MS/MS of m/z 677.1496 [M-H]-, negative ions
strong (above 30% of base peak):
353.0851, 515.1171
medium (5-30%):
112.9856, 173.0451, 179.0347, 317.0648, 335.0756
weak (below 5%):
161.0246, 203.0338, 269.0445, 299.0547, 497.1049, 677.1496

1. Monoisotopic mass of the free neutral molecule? 678.1585
2. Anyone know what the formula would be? C34H30O15
3. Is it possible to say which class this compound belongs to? Organooxygen compounds / Alcohols and polyols
4. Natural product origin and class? Shikimates and Phenylpropanoids / Phenylpropanoids (C6-C3)
5. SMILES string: O=C(C=Cc1ccc(O)c(O)c1)OC1CC(O)(C(=O)O)CC(OC(=O)C=Cc2ccc(O)c(O)c2)C1OC(=O)C=Cc1ccc(O)c(O)c1
6. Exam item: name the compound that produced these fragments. 3,4,5-tricaffeoylquinic acid
7. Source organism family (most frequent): Asteraceae
8. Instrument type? Orbitrap ID-X
9. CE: NCE 20
